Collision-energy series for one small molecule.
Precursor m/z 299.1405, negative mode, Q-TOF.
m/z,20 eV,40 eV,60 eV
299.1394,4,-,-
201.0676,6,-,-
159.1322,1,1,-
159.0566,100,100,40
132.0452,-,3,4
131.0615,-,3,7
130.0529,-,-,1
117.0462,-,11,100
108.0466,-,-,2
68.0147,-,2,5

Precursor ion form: [M-H]-
What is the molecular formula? C17H20N2O3
Deduced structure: c1ccc(-c2ncco2)cc1NC(=O)CC1(O)CCCCC1
